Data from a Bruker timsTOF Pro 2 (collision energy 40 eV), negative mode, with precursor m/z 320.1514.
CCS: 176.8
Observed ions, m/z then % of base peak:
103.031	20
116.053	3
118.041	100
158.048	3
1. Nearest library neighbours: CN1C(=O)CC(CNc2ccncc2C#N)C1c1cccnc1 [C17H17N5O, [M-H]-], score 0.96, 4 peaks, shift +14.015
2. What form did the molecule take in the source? [M-H]-
3. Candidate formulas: C18H27NS2 (+0.6 ppm), C18H19N5O (-0.9 ppm), C15H25F2NO2S (+4.0 ppm), C14H27NO5S (-7.2 ppm), C8H22F3N7OS (+8.8 ppm); 25 CHNOPSFCl formulas within 10 ppm
4. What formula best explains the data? C18H19N5O
5. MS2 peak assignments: 118.041 C6H4N3-, 103.031 C6H3N2-
6. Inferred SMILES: CCN1C(=O)CC(CNc2ccncc2C#N)C1c1cccnc1
